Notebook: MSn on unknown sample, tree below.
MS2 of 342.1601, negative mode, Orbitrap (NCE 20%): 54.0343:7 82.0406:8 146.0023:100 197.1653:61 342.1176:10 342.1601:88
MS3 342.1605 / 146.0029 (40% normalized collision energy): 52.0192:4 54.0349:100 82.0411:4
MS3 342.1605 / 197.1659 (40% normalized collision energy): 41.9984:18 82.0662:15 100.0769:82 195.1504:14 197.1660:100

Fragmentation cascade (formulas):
C14H24N5O3S-, minus C11H20N2O gives C3H4N3O2S-
C14H24N5O3S-, minus C3H3N3O2S gives C11H21N2O-
ADDUCT	[M-H]-
FORMULA	C14H25N5O3S
SMILES	Cn1nncc1S(=O)(=O)N1CCCC(CNC(=O)C(C)(C)C)C1
